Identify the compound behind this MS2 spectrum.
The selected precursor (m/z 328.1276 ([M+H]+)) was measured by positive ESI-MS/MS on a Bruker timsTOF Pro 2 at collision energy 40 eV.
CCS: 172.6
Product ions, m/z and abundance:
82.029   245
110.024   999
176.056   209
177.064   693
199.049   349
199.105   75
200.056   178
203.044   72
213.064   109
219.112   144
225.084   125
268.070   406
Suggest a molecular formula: C15H16F3N3O2
Candidate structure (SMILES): c1(NCCC)ccc(C(F)(F)F)cc1NC(=O)Cc1ccon1
